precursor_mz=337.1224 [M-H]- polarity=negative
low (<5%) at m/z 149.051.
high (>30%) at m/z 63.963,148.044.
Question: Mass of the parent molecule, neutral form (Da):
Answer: 338.1300
Question: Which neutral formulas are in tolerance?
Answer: C16H22N2O4S (-1.0 ppm), C17H23O5P (+4.0 ppm), C13H20F6O3 (-5.9 ppm), C12H21F2N4O3P (-6.7 ppm); 67 CHNOPSFCl formulas within 10 ppm
Question: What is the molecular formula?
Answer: C16H22N2O4S
Question: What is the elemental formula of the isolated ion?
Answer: C16H21N2O4S-
Question: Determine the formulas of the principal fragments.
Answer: 148.044 C5H10NO2S-, 63.963 O2S-
Question: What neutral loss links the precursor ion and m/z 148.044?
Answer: C11H11NO2
Question: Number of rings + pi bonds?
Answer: 7
Question: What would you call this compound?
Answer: 1,1-dioxo-N-(2,3,4,5-tetrahydro-1-benzoxepin-5-yl)-1lambda6,4-thiazepane-4-carboxamide
Question: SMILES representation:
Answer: S1(=O)(=O)CCCN(C(=O)NC2CCCOc3ccccc32)CC1
Question: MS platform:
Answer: Bruker timsTOF Pro 2
Question: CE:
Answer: 40 eV
Question: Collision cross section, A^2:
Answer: 177.5
